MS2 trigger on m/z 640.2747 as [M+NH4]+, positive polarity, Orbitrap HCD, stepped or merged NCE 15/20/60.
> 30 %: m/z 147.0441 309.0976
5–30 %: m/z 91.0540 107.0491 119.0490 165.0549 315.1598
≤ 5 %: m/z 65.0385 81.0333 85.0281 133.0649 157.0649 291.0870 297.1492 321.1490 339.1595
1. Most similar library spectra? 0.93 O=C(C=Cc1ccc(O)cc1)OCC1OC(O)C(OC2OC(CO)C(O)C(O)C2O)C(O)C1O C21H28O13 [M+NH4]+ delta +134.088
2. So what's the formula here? C34H38O11
3. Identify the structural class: Phenylpropanoids and polyketides > Diarylheptanoids > Linear diarylheptanoids
4. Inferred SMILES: O=C(CCc1ccc(O)cc1)CC(CCc1ccc(O)cc1)OC1OC(COC(=O)C=Cc2ccc(O)cc2)C(O)C(O)C1O
